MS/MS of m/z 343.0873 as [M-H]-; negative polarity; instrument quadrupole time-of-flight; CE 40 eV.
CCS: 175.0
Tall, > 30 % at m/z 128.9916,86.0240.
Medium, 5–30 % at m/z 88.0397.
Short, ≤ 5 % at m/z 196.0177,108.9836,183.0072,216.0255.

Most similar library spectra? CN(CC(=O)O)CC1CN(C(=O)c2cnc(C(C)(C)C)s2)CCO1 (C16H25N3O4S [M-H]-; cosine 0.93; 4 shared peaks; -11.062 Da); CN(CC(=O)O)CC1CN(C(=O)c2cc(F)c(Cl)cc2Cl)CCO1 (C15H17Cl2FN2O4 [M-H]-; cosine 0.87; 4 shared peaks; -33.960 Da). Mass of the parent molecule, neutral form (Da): 344.0939. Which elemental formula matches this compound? C15H18ClFN2O4. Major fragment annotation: 128.9916 C6H3ClF-, 88.0397 C3H6NO2-, 86.0240 C3H4NO2-. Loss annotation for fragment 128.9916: C9H14N2O4. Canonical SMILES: CN(CC(=O)O)CC1CN(C(=O)c2ccc(Cl)cc2F)CCO1. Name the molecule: 2-({[4-(4-chloro-2-fluorobenzoyl)morpholin-2-yl]methyl}(methyl)amino)acetic acid.
